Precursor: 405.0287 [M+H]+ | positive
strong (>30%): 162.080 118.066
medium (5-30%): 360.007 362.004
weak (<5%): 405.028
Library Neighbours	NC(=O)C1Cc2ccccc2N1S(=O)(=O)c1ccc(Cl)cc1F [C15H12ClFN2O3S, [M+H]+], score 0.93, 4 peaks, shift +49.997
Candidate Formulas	C16H12ClF3N2O3S (+1.2 ppm), C13H11Cl2FN6O4 (+2.8 ppm), C11H15ClFN2O9P (+6.6 ppm), C19H8F4N2O2S (-7.0 ppm); 279 CHNOPSFCl formulas within 10 ppm
Formula	C16H12ClF3N2O3S
Smiles	c1(Cl)ccc(S(=O)(=O)N2c3ccccc3CC2C(N)=O)cc1C(F)(F)F
Instrument	Bruker timsTOF Pro 2
Collision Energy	20 eV
Ccs	182.4
